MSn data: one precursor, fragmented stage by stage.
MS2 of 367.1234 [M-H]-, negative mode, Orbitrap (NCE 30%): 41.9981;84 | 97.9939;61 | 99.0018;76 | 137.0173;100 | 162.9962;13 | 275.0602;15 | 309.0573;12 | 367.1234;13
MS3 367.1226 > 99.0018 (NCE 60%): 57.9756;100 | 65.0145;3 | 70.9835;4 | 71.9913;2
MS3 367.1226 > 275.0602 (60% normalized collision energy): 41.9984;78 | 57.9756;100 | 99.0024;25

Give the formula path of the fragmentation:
C19H19N4O2S- -(C7H8)-> C12H11N4O2S-
{"formula": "C19H20N4O2S", "smiles": "O=C1NCCCN(C(=O)Cc2csc3nccn23)C1Cc1ccccc1"}
